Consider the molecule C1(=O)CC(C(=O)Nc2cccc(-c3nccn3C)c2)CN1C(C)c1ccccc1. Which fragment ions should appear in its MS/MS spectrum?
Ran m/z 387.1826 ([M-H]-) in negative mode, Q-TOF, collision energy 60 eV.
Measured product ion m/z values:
226.099 [0.31], 224.084 [0.04], 198.066 [0.07], 174.091 [0.03], 172.088 [1.00], 170.073 [0.64], 158.073 [0.03], 157.065 [0.76], 130.054 [0.13], 117.046 [0.07],
77.039 [0.03]
Collision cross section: 210.8
